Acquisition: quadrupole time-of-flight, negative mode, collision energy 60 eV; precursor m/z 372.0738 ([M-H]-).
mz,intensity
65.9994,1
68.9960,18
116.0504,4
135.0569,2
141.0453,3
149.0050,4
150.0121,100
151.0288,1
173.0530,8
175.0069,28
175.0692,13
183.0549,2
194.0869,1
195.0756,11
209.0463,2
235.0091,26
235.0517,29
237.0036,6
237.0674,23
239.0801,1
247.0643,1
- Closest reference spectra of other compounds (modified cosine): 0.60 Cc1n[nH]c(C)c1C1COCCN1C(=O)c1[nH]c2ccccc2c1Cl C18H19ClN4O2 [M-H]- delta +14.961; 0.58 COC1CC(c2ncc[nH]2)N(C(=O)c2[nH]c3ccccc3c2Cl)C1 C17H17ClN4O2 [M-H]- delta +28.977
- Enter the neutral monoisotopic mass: 373.0805
- Formulas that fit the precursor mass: C16H15ClF3N3O2 (+1.6 ppm), C13H12N9O3P (+2.7 ppm), C8H16F5N5O4S (-8.7 ppm), C7H16F5N7OS2 (+8.8 ppm); 137 CHNOPSFCl formulas within 10 ppm
- What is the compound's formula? C16H15ClF3N3O2
- Looking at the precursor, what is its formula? C16H14ClF3N3O2-
- Structure, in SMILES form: O=C(NCC(F)(F)F)C1CCCN1C(=O)c1[nH]c2ccccc2c1Cl
- Any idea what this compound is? 1-(3-chloro-1H-indole-2-carbonyl)-N-(2,2,2-trifluoroethyl)pyrrolidine-2-carboxamide
